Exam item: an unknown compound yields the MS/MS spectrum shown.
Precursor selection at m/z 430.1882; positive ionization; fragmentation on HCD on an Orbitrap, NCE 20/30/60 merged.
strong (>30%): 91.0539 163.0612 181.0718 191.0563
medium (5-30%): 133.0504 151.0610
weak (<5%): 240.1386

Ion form [M+H-H2O]+; neutral M computed as 430.1882 + 17.0033 = 447.1915.
Accurate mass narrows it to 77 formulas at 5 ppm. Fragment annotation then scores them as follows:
C17H31ClN7O3P +0.1 ppm, 100%
C21H26FN5O5 -0.7 ppm, 100%
C24H25N5O4 +1.9 ppm, 100%
Result: C24H25N5O4 (+1.9 ppm, RDBE 15). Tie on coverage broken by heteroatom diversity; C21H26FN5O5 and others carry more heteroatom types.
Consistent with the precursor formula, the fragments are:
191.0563 C8H7N4O2+, loss of C16H17NO
163.0612 C7H7N4O+, loss of C17H17NO2
151.0610 C6H7N4O+, loss of C18H17NO2
133.0504 C6H5N4+, loss of C18H19NO3
91.0539 C7H7+, loss of C17H17N5O3; benzyl/tropylium
Structural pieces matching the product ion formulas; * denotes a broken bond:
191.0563 *C(=O)Cn1cnc2c(cnn2C)c1=O
163.0612 *Cn1cnc2c(cnn2C)c1=O
151.0610 *n1cnc2c(cnn2C)c1=O
91.0539 *Cc1ccccc1
This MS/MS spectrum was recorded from COc1cccc(C(O)CN(Cc2ccccc2)C(=O)Cn2cnc3c(cnn3C)c2=O)c1, which has the formula C24H25N5O4.
